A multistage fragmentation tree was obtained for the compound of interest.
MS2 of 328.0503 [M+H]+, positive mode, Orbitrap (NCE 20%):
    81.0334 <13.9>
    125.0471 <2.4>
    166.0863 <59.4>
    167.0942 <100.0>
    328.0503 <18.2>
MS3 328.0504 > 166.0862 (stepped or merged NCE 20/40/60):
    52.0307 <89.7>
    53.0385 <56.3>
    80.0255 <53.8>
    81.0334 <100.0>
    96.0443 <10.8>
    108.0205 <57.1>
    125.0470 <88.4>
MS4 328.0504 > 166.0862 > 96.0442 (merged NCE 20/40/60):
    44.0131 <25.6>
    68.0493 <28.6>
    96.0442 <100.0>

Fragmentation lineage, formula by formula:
C15H16Cl2NO3+ -(C6H4Cl2O)-> C9H12NO2+ -(C4H6O)-> C5H6NO+
Formula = C15H15Cl2NO3
Smiles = CC(C)NC(=O)c1ccc(COc2cc(Cl)ccc2Cl)o1
